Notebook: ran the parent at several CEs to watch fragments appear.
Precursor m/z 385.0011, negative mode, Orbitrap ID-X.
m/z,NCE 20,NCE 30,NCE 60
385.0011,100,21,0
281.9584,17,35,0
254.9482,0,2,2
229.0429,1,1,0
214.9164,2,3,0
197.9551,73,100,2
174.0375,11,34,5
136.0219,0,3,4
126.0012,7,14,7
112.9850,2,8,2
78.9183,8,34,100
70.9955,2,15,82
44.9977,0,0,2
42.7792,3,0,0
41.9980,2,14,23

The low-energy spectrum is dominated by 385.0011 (C18H14BrN2OS-), the high-energy spectrum by 78.9183 (Br-).
{"adduct": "[M-H]-", "fragments": "197.9551 C7H5BrNO-; 174.0375 C10H8NS-; 78.9183 Br-; 41.9980 CNO-", "formula": "C18H15BrN2OS", "smiles": "Cc1nc(-c2ccccc2)sc1CNC(=O)c1cccc(Br)c1"}
